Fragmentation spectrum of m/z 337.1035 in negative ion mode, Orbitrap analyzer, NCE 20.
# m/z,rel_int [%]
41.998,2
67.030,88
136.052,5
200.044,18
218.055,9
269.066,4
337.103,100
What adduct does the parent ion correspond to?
[M-H]-
Determine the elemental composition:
C14H13F3N6O
Functional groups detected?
amide, pyridine, pyrazole, trifluoromethyl
Output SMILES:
Cn1nc(C(F)(F)F)c2cc(C(=O)NCCn3cccn3)cnc21
